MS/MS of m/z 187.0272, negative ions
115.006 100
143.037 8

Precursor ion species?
[M-H]-
Possible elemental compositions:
C5H5FN4O3 (-0.5 ppm), C6H9N2O3P (-3.2 ppm), C7H9ClN2O2 (-4.1 ppm)
Molecular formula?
C7H9ClN2O2
Formula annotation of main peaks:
143.037 C6H8ClN2-, 115.006 C4H4ClN2-
Compound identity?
2-(4-chloro-5-methyl-1H-pyrazol-1-yl)propanoic acid
Candidate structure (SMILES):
Cc1c(Cl)cnn1C(C)C(=O)O
Which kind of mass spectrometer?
Orbitrap ID-X
Energy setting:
30% (normalized)
